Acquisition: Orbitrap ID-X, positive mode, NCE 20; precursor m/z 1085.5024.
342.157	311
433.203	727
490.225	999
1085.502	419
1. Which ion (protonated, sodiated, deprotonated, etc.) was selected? [M+H]+
2. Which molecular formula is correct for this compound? C51H68N14O11S
3. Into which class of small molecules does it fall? Organic acids and derivatives / Carboxylic acids and derivatives
4. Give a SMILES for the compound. CSCCC(NC(=O)C(Cc1ccccc1)NC(=O)C(Cc1cnc[nH]1)NC(=O)CNC(=O)C(NC(=O)C(C)NC(=O)C(Cc1c[nH]c2ccccc12)NC(=O)C(CCC(N)=O)NC(=O)C1CCC(=O)N1)C(C)C)C(N)=O
5. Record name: litorin
6. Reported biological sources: Litoria aurea
